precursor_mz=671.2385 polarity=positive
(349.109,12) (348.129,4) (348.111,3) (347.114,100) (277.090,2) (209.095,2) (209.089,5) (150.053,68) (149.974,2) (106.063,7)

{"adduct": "[2M+Na]+", "formula": "C16H21ClN2O3", "fragments": "209.089 C8H14N2NaO3+; 150.053 C6H9NNaO2+; 106.063 C5H9NNa+", "groups": "carboxylic acid, amide, tertiary amine, benzene ring, pyrrolidine, aryl chloride", "smiles": "CC(c1ccc(Cl)cc1)N(C)C(=O)CN1CCCC1C(=O)O", "instrument": "Bruker timsTOF Pro 2", "collision_energy": "60 eV", "ccs": "250.8"}
